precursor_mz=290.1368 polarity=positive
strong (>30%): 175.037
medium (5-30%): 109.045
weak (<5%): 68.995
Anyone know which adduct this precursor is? [M+H]+. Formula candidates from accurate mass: C7H18F3N7S (-0.4 ppm), C9H16FN7O3 (-1.2 ppm), C14H18F3NO2 (+1.9 ppm), C7H21FN5O4P (-6.9 ppm); 24 CHNOPSFCl formulas within 10 ppm. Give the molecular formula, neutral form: C14H18F3NO2. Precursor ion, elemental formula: C14H19F3NO2+. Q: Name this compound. [(1R,3S)-3-({[4-(trifluoromethoxy)phenyl]methyl}amino)cyclopentyl]methanol. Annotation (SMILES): OCC1CCC(NCc2ccc(OC(F)(F)F)cc2)C1. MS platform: Bruker timsTOF Pro 2. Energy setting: 40 eV. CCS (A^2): 166.7.
